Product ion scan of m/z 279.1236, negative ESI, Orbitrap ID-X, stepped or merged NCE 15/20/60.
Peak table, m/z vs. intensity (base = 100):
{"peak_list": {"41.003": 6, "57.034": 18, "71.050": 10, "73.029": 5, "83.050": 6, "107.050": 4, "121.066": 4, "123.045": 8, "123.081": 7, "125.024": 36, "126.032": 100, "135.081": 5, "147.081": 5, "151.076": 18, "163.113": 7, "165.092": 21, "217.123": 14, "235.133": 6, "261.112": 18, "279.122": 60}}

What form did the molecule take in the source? [M-H]-. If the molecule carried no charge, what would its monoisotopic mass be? 280.1311. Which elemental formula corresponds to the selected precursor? C15H19O5-. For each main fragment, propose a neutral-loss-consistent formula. 261.112 C15H17O4-; 235.133 C14H19O3-; 217.123 C14H17O2-. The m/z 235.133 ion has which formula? C14H19O3-. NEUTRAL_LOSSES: H2O (water) to 261.112, CO2 (carbon dioxide) to 235.133. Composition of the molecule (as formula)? C15H20O5. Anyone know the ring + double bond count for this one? 6. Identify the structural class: Prenol lipids / Terpene lactones. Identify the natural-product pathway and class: Terpenoids / Sesquiterpenoids / Germacrane sesquiterpenoids. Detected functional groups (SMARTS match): lactone, alcohol, epoxide. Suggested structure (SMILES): CC1=C2CC3OC3(C)CCC3OC3(C)CC2(O)OC1=O.
